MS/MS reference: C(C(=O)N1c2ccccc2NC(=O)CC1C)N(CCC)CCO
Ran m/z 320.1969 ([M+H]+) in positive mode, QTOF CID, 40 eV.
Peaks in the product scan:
(74.0613 6.2) "C3H8NO+", (88.0769 14.3) "C4H10NO+", (116.1078 100.0) "C6H14NO+"
